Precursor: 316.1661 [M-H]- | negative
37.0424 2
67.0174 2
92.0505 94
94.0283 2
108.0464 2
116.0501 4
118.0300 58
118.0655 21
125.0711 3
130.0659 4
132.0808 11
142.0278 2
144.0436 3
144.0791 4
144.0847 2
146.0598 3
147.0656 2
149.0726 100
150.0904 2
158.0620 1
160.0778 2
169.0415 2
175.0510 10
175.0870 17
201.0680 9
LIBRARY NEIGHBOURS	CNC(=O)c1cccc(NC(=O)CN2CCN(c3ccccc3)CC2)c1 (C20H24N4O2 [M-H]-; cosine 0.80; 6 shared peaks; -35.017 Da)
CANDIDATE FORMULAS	C17H23N3O3 (-1.8 ppm), C15H22F3N3O (+5.9 ppm), C13H19N9O (+6.7 ppm), C16H28ClNO3 (-7.6 ppm), C18H21F2N3 (+9.5 ppm); 23 CHNOPSFCl formulas within 10 ppm
FORMULA	C17H23N3O3
FRAGMENTS	201.0680 C11H9N2O2-; 175.0870 C10H11N2O-; 175.0510 C9H7N2O2-; 149.0726 C8H9N2O-; 132.0808 C9H10N-; 118.0655 C8H8N-; 118.0300 C7H4NO-; 92.0505 C6H6N-
NAME	N-methyl-3-[1-(morpholin-4-yl)cyclobutaneamido]benzamide
SMILES	C1CC(C(=O)Nc2cccc(C(=O)NC)c2)(N2CCOCC2)C1
INSTRUMENT	Bruker timsTOF Pro 2
COLLISION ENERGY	60 eV
CCS	186.0
